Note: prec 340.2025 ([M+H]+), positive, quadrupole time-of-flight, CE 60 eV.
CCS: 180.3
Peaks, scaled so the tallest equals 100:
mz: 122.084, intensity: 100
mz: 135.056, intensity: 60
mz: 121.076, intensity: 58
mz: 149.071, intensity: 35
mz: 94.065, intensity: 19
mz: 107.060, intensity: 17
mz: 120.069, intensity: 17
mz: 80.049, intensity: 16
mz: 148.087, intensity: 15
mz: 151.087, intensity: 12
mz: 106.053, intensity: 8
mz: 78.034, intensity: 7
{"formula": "C20H25N3O2", "rdbe": "10", "groups": "amide; aniline nitrogen; benzene ring; pyridine; morpholine", "smiles": "CN(C)c1ccc(C(=O)N2CC(c3ccccc3)OCC2(C)C)cn1", "name": "5-(5,5-dimethyl-2-phenylmorpholine-4-carbonyl)-N,N-dimethylpyridin-2-amine"}
